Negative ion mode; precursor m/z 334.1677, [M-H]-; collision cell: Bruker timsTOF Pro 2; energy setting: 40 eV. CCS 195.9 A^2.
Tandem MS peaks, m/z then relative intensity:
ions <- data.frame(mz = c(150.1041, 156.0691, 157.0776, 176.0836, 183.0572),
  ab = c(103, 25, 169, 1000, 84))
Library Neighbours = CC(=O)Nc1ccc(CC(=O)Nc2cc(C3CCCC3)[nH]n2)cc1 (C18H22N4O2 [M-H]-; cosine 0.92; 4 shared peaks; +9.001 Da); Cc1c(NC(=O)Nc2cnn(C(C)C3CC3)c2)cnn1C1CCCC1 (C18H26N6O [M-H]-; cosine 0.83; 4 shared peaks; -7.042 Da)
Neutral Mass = 335.1746
Formula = C19H21N5O
Precursor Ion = C19H20N5O-
Smiles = O=C(Cc1ccc(-n2cccn2)cc1)Nc1cc(C2CCCC2)[nH]n1
